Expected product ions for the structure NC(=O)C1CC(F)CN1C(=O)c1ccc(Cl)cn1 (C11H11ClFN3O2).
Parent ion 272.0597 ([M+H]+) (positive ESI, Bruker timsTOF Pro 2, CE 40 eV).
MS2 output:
76.019 (5), 111.996 (100), 139.990 (44), 228.042 (2)
